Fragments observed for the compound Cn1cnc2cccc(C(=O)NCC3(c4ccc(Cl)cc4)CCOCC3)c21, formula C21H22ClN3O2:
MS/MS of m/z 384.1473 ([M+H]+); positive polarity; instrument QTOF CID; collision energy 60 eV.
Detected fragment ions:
abundant (over 30%)	131.0608 [C8H7N2+] 132.0682 [C8H8N2+]
less abundant (5 to 30%)	145.0768 188.0824 [C10H10N3O+]
low abundance (up to 5%)	104.0498 145.0404 [C8H5N2O+] 159.0556 [C9H7N2O+] 176.0824 [C9H10N3O+]
CCS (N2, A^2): 192.0
